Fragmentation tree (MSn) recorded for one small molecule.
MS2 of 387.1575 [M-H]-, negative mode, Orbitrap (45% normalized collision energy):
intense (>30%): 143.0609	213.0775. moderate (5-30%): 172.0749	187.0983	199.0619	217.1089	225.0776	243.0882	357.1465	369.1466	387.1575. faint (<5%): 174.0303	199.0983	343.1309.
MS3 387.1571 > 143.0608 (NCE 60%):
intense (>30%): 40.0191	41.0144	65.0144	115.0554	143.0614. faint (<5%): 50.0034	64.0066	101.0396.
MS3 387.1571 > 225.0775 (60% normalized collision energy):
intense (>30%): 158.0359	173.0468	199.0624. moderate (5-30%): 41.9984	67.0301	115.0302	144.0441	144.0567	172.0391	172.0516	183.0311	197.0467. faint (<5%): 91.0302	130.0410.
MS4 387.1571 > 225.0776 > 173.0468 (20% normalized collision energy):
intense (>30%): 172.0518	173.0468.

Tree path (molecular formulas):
C21H19N6O2- -(C12H12N4O2)-> C9H7N2-
C21H19N6O2- -(C9H10N2O)-> C12H9N4O- -(C4H4)-> C8H5N4O-
Question: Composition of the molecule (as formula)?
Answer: C21H20N6O2
Question: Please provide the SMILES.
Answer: O=C(Nc1ccc2nc(N3CCOCC3)[nH]c2c1)c1cn[nH]c1-c1ccccc1
Question: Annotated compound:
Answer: N-[2-(morpholin-4-yl)-1H-1,3-benzodiazol-5-yl]-3-phenyl-1H-pyrazole-4-carboxamide
